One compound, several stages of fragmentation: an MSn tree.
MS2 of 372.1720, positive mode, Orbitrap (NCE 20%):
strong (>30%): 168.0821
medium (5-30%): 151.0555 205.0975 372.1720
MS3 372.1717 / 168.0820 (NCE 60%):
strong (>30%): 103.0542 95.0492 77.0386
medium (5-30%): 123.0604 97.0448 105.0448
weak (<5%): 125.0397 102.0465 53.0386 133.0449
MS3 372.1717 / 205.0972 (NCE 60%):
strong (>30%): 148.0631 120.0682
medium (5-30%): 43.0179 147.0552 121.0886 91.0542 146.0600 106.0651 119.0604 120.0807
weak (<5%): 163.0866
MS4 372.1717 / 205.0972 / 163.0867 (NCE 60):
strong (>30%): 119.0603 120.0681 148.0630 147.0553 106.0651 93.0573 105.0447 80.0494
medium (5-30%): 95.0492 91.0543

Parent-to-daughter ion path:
C20H23FN3O3+, minus C11H12N2O2 gives C9H11FNO+
C20H23FN3O3+, minus C9H10FNO gives C11H13N2O2+, minus C2H2O gives C9H11N2O+
Precursor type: [M+H]+. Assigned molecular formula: C20H22FN3O3. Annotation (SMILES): CC(=O)Nc1c(C)cc(NC(=O)NC2COc3ccc(F)cc3C2)cc1C. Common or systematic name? N-(4-{[(6-fluoro-3,4-dihydro-2H-1-benzopyran-3-yl)carbamoyl]amino}-2,6-dimethylphenyl)acetamide.
